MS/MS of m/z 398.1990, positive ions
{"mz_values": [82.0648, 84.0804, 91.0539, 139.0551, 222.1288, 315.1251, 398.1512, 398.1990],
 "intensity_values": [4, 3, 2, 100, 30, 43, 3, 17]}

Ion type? [M+H]+. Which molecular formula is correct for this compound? C21H24FN5O2. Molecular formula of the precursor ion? C21H25FN5O2+. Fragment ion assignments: 222.1288 C13H17FNO+, 139.0551 C8H8FO+, 82.0648 C5H8N+. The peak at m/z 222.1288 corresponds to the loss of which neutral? C8H8N4O. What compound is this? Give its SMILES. COc1ccc(CN2CCC(Oc3ncc(-c4cnn(C)c4)cn3)CC2)cc1F. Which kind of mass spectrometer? Orbitrap ID-X. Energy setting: NCE 20%.
